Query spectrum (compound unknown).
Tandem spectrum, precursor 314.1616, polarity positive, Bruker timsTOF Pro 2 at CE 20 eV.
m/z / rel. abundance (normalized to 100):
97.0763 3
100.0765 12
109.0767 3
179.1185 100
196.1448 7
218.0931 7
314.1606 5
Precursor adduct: [M+H]+
Deduce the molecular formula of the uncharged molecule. C16H19N5O2
Give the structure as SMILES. CCn1cc(C2OCCCC2NC(=O)c2cc(C#N)c[nH]2)cn1
What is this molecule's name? 4-cyano-N-[(2R,3S)-2-(1-ethyl-1H-pyrazol-4-yl)oxan-3-yl]-1H-pyrrole-2-carboxamide
